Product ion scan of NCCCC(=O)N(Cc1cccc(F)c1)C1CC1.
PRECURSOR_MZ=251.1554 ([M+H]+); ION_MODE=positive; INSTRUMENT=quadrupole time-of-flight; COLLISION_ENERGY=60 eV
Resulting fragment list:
{peak(83.0292, 43) peak(89.0383, 5) peak(109.0451, 100)}
CCS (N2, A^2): 161.4
